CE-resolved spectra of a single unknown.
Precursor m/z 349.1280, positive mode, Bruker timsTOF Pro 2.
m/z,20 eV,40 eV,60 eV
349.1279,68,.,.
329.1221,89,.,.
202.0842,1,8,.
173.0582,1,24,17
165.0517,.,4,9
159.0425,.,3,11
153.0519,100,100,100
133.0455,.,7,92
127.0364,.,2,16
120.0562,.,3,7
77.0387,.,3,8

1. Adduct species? [M+H]+
2. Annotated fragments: 329.1221 C17H15F2N4O+, 173.0582 C9H8F3+, 159.0425 C8H6F3+
3. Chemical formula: C17H15F3N4O
4. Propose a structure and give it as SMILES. O=C(Cn1nnc2ccccc21)NCCc1ccc(C(F)(F)F)cc1
